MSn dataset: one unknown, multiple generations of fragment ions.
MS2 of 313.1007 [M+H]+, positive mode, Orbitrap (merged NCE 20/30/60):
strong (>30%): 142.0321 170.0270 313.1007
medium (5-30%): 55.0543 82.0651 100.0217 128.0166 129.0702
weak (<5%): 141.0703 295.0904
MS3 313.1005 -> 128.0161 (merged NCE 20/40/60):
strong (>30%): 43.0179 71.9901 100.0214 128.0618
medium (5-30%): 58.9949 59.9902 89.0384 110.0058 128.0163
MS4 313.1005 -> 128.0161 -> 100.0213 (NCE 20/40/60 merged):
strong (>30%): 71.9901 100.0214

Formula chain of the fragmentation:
C17H17N2O2S+ -(C12H11NO)-> C5H6NOS+ -(CO)-> C4H6NS+
Formula	C17H16N2O2S
Smiles	Cc1nc(SCC(=O)Nc2cccc3ccccc23)oc1C
